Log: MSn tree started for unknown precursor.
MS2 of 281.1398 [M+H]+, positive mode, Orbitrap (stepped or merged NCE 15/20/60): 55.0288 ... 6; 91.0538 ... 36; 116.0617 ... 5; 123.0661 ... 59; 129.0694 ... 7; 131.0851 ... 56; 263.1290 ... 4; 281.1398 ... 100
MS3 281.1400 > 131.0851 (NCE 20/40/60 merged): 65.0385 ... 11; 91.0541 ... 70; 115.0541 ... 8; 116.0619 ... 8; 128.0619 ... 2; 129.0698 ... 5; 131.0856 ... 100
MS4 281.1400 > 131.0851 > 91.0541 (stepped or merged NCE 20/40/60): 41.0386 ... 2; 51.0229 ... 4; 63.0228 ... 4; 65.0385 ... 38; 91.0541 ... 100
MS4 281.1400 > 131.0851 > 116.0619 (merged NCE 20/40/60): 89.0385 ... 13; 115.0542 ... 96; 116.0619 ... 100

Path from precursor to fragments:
C16H17N4O+ -(C6H6N4O)-> C10H11+ -(C3H4)-> C7H7+
C16H17N4O+ -(C6H6N4O)-> C10H11+ -(CH3)-> C9H8+
1. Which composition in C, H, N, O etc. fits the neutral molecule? C16H16N4O
2. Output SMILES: Cn1cc(C#N)c(NC(=O)C2CCc3ccccc3C2)n1
